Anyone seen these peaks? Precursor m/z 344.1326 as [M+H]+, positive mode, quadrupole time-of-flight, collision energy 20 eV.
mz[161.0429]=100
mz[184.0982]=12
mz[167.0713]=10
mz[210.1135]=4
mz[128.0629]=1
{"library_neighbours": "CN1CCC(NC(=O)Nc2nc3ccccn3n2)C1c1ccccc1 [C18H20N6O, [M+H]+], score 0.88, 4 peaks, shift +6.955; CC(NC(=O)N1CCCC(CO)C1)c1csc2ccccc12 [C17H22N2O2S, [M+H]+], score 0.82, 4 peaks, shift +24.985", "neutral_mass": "343.1242", "candidate_formulas": "C12H27ClN3O2PS (+0.9 ppm), C19H21NO3S (+3.2 ppm), C11H26ClN5OS2 (-4.1 ppm), C15H25Cl2F2NO (-8.2 ppm), C10H20F2N5O4P (+9.4 ppm); 58 CHNOPSFCl formulas within 10 ppm", "formula": "C19H21NO3S", "precursor_ion": "C19H22NO3S+", "rdbe": "10", "name": "4-{[1-(1-benzothiophen-2-yl)ethyl]carbamoyl}bicyclo[2.2.1]heptane-1-carboxylic acid", "smiles": "CC(NC(=O)C12CCC(C(=O)O)(CC1)C2)c1cc2ccccc2s1"}
